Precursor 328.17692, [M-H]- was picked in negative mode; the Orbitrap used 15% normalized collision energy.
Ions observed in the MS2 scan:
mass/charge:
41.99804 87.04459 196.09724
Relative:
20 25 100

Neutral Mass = 329.1838
Diagnostic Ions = 41.99804 = cyanate
Formula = C16H27NO6
Groups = carboxylic acid; ester; carbamate
Smiles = CC(OC(=O)NCC1(CC(=O)O)CCCCC1)OC(=O)C(C)C
Name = Gabapentin enacarbil
